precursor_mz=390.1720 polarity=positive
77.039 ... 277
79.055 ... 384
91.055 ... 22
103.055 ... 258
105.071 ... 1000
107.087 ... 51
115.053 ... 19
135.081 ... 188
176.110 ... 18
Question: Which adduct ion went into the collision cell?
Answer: [M+Na]+
Question: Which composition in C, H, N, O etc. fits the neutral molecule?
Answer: C19H29NO4S
Question: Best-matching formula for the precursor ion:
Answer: C19H29NNaO4S+
Question: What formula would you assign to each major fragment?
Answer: 135.081 C9H11O+; 107.087 C8H11+; 105.071 C8H9+; 103.055 C8H7+; 79.055 C6H7+; 77.039 C6H5+
Question: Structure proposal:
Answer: COc1ccc(C)cc1CS(=O)(=O)CC(=O)N(C)C1CCCCC1C
Question: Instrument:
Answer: Bruker timsTOF Pro 2
Question: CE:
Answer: 60 eV
Question: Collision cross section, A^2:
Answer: 195.3
